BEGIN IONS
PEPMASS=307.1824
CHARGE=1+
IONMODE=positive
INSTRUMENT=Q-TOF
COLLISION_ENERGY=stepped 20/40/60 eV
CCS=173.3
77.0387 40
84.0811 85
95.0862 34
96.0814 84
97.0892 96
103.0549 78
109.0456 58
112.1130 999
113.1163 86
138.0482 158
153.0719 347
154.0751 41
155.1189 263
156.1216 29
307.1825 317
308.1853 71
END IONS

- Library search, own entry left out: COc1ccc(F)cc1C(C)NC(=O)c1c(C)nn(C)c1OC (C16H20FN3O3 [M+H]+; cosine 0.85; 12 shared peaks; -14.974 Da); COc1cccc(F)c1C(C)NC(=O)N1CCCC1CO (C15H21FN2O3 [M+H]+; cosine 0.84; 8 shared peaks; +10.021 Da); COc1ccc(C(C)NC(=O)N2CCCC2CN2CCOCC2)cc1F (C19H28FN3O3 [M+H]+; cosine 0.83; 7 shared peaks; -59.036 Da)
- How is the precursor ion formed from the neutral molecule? [M+H-H2O]+
- Candidate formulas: C10H25FN8OS (+0.3 ppm), C17H25FN2O3 (+2.4 ppm), C13H24N8S (+3.8 ppm), C12H23F3N6O (-8.8 ppm); 27 CHNOPSFCl formulas within 10 ppm
- Assigned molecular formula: C17H25FN2O3
- Elucidated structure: COc1cc(C(C)NC(=O)N2CCCC2C(C)(C)O)ccc1F
